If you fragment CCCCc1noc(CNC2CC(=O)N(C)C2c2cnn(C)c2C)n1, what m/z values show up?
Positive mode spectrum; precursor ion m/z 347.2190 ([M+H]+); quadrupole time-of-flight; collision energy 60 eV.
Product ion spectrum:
(94.066,14)
(106.066,15)
(109.077,100)
(119.061,13)
(121.077,19)
(123.092,20)
(133.077,87)
(135.092,25)
(147.079,17)
(148.087,49)
(162.079,18)
(162.103,26)
Collision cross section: 184.0
